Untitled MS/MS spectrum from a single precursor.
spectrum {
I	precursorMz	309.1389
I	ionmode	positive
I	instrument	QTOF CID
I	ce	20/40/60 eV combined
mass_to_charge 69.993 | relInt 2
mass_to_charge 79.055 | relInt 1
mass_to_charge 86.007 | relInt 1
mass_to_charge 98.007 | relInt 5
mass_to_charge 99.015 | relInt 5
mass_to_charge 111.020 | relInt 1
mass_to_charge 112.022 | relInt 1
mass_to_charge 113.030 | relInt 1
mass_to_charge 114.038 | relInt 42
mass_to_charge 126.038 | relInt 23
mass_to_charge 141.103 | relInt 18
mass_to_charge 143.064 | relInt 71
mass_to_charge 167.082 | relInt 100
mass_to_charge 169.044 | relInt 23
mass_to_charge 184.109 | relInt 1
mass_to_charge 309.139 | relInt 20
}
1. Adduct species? [M+H]+
2. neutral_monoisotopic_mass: 308.1307
3. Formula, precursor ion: C14H21N4O2S+
4. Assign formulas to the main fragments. 169.044 C7H9N2OS+, 167.082 C8H11N2O2+, 143.064 C6H11N2S+, 126.038 C6H8NS+, 114.038 C5H8NS+
5. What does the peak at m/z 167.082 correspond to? C8H11N2O2+
6. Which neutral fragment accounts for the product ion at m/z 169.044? C7H12N2O
7. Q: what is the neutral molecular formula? C14H20N4O2S
8. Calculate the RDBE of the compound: 7
9. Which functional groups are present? urea; thiazole
10. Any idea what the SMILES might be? CC(CNC(=O)Nc1cc(C(C)(C)C)on1)c1nccs1
11. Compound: 3-(5-tert-butyl-1,2-oxazol-3-yl)-1-[2-(1,3-thiazol-2-yl)propyl]urea
